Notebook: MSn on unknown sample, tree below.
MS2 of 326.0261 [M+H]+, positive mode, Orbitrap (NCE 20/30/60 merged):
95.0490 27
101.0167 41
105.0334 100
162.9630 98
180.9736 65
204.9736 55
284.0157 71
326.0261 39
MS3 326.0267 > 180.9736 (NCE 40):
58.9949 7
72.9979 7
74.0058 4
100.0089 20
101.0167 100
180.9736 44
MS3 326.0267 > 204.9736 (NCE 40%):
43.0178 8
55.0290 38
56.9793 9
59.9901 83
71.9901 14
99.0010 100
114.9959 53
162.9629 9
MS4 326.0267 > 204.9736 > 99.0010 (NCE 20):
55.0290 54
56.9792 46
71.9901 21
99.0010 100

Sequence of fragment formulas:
C12H12N3O4S2+ -(C7H7NO)-> C5H5N2O3S2+ -(C2H2O3S)-> C3H3N2S+
Give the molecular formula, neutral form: C12H11N3O4S2
Annotation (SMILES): CC(=O)Nc1ncc(S(=O)(=O)NC(=O)c2ccccc2)s1
